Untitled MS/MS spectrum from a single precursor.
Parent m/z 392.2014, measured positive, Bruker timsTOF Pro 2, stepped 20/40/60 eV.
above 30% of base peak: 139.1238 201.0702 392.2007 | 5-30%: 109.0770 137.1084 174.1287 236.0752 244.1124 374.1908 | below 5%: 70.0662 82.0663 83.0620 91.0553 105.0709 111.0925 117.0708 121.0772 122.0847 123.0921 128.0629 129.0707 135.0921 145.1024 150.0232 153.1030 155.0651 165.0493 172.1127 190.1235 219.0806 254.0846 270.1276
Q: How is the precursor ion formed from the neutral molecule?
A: [M+H]+
Q: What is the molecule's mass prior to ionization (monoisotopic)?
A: 391.1930
Q: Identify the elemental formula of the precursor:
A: C20H30N3O3S+
Q: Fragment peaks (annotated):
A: 374.1908 C20H28N3O2S+, 139.1238 C8H15N2+, 137.1084 C8H13N2+
Q: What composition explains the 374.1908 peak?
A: C20H28N3O2S+
Q: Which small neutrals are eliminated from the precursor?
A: H2O (water) to 374.1908
Q: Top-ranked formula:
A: C20H29N3O3S
Q: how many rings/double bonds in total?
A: 8
Q: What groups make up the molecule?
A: alcohol; sulfonamide; benzene ring; piperidine; pyrazole
Q: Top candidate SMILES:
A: CCc1c(S(=O)(=O)N2CCC(c3ccccc3)C(CO)C2)c(CC)nn1C
Q: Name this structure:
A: [(3R,4R)-1-[(3,5-diethyl-1-methyl-1H-pyrazol-4-yl)sulfonyl]-4-phenylpiperidin-3-yl]methanol
